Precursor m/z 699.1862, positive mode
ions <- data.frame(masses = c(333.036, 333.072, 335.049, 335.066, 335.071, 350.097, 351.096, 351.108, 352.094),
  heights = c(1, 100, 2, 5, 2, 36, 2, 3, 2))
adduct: [2M+H]+
formula: C16H16FN3O3S
instrument: Bruker timsTOF Pro 2
collision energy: 20 eV
ccs: 245.0
